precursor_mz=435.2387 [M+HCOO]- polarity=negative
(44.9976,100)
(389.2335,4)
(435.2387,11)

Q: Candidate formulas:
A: C23H34O5 (-0.3 ppm), C13H32F2N6O5 (+0.7 ppm), C18H34F4O4 (+3.0 ppm), C24H30N4O (-3.8 ppm), C14H33F3N6OS (+4.2 ppm); 18 CHNOPSFCl formulas within 5 ppm
Q: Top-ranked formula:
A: C23H34O5
Q: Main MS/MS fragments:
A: 389.2335 C23H33O5-; 44.9976 CHO2-
Q: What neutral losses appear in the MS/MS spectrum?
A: CH2O2 (formic acid from the adduct) to 389.2335
Q: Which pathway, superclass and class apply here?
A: Terpenoids / Steroids
Q: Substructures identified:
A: lactone; alcohol; steroid-type tetracycle
Q: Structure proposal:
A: CC12CCC(O)CC1(O)CCC1C2CCC2(C)C(C3=CC(=O)OC3)CCC12O
Q: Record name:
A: Periplogenin
Q: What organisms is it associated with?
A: Periploca sepium, Vincetoxicum shaanxiense, Strophanthus eminii, Erysimum repandum and others
Q: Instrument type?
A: Orbitrap ID-X
Q: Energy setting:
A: 20% (normalized)
